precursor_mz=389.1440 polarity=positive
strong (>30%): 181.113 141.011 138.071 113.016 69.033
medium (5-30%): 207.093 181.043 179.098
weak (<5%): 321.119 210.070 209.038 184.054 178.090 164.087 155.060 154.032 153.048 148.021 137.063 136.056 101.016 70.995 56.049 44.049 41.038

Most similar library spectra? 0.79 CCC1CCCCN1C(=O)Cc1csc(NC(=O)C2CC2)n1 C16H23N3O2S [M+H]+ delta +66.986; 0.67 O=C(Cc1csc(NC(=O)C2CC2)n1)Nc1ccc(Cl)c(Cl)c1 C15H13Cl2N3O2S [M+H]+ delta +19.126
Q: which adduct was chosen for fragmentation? [M+H]+
Which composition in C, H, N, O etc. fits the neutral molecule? C19H21FN4O2S
Please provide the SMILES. O=C(Nc1nc(CC(=O)N2CCN(c3ccc(F)cc3)CC2)cs1)C1CC1
Instrument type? Orbitrap ID-X
Energy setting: NCE 60
